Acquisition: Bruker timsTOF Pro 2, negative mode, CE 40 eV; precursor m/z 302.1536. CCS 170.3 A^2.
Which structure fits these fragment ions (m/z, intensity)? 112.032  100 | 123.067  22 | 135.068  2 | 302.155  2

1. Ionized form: [M-H]-
2. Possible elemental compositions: C14H18FN7 (+0.3 ppm), C16H21F4N (-0.4 ppm), C14H23F2N3S (+9.2 ppm), C10H24ClF2N5O (-9.5 ppm); 20 CHNOPSFCl formulas within 10 ppm
3. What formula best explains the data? C14H18FN7
4. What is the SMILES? CNc1cc(N2CCCC2CNc2cc(F)ncn2)ncn1
